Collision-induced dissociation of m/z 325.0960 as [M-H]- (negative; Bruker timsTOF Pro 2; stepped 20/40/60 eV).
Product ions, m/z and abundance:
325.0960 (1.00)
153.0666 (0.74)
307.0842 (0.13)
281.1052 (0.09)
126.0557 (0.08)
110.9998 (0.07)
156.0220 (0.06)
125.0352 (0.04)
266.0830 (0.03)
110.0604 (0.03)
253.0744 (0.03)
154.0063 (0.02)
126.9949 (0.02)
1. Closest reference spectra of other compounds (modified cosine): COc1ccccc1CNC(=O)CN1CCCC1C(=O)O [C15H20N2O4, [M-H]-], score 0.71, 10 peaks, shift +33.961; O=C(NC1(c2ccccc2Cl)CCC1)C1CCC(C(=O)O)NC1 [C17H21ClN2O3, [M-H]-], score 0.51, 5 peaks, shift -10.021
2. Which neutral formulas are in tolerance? C15H19ClN2O4 (-0.2 ppm), C11H17F3N4O2S (+2.6 ppm), C13H23FO4S2 (+3.4 ppm), C16H22O3S2 (+6.9 ppm), C15H18O8 (+9.5 ppm); 65 CHNOPSFCl formulas within 10 ppm
3. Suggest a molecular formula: C15H19ClN2O4
4. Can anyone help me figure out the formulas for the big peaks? 307.0842 C15H16ClN2O3-; 281.1052 C14H18ClN2O2-; 153.0666 C7H9N2O2-
5. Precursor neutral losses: H2O (water) to 307.0842, CO2 (carbon dioxide) to 281.1052
6. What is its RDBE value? 7
7. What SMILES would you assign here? COc1ccc(Cl)cc1CNC(=O)CN1CCCC1C(=O)O
